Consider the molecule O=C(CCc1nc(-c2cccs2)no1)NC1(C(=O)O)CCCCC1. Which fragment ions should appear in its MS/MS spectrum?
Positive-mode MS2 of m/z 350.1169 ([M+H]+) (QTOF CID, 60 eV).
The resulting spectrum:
less abundant [5-30%]: 72.045 [C3H6NO+] 79.054 [C6H7+] 80.013 [C4H2NO+] 98.007 100.040 [C4H6NO2+] 118.053 124.022 125.018 [C5H5N2S+] 134.007 138.018 151.034 [C7H7N2S+] 152.017 179.028 [C8H7N2OS+]
abundant [>30%]: 81.070 [C6H9+] 98.097 [C6H12N+] 100.022 110.007 136.022
CCS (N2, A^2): 181.4
